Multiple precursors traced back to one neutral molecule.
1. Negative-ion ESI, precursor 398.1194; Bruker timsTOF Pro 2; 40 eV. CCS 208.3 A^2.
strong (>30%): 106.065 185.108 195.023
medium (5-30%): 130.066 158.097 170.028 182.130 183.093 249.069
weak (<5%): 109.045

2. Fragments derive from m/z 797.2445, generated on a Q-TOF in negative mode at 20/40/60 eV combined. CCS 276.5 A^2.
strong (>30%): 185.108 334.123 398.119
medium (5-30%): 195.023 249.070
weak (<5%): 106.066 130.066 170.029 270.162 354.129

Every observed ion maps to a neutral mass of 399.1267 from 398.1194 as [M-H]-, 399.1259 from 797.2445 as [2M-H]-.
Q: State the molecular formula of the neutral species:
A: C17H22FN3O5S
Q: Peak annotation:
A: from the [2M-H]- precursor, 334.123 C16H20N3O3S-, 249.070 C12H13N2O2S-
Q: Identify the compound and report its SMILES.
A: Cc1cc(C(=O)O)c(F)c(S(=O)(=O)N2CCC3C(C2)NC(=O)N3C(C)C)c1
